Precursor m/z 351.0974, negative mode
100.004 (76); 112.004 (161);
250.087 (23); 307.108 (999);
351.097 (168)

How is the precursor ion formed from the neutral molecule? [M-H]-
Uncharged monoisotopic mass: 352.1059
What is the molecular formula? C19H16N2O5
Class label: Carboxylic acids and derivatives / Amino acids, peptides, and analogues
Structure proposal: Cc1nc(C(=O)NCC(=O)O)c(O)c2ccc(Oc3ccccc3)cc12
What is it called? Roxadustat
MS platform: Orbitrap ID-X
CE: 20% (normalized)
